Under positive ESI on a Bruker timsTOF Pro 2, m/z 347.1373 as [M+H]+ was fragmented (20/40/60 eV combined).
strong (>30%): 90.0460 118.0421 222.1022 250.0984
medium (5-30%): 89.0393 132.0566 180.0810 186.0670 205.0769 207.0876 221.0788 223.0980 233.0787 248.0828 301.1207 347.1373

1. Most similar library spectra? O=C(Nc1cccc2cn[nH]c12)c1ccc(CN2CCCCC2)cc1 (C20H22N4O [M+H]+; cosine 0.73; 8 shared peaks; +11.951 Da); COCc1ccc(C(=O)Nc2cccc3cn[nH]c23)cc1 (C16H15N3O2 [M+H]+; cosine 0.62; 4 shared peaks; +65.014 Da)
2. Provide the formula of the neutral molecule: C17H14N8O
3. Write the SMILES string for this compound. O=C(Nc1cccc(-n2cnnn2)c1)c1ccc(Cn2cncn2)cc1
